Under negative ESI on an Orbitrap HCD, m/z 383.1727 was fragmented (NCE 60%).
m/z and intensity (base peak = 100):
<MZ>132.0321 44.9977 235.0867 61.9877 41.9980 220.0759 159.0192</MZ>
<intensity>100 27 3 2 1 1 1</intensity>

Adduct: [M+HCOO]-
Formula: C19H22N4O2
Smiles: CN(C)Cc1noc2ccc(NC(=O)NCCc3ccccc3)cc12
